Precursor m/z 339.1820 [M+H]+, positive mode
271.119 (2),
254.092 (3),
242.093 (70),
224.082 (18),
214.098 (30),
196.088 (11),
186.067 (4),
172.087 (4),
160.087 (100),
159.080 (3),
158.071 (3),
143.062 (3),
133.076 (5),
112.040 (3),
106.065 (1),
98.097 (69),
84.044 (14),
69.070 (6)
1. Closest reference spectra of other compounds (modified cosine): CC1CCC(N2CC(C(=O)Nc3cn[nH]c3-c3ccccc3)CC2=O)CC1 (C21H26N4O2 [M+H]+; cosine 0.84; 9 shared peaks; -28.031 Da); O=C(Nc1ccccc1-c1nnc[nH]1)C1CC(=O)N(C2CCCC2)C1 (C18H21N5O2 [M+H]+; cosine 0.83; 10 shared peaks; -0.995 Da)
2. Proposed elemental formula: C19H22N4O2
3. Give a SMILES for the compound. O=C(Nc1cccc(-c2ccn[nH]2)c1)C1CC(=O)N(C2CCCC2)C1
4. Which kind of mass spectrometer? Bruker timsTOF Pro 2
5. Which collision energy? 40 eV
6. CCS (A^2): 179.1
